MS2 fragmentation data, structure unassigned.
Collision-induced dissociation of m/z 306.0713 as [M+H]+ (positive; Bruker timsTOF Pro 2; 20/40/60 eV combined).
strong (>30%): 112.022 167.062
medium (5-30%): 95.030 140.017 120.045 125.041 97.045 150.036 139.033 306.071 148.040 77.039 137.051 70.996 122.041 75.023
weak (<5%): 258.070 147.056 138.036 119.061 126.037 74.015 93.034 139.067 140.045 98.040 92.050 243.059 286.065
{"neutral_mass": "305.0634", "precursor_ion": "C14H13FN3O2S+", "formula": "C14H12FN3O2S", "smiles": "Cc1nc(Cc2nc(COc3ccccc3F)no2)cs1"}
